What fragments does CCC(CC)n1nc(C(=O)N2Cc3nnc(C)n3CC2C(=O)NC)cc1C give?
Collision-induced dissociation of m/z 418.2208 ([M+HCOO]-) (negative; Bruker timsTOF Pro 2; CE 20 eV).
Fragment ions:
WEAK, below 5%	125.0350	151.1242
MEDIUM, 5-30%	163.0625	220.0842	315.1934
STRONG, above 30% of base peak	277.1672	372.2149
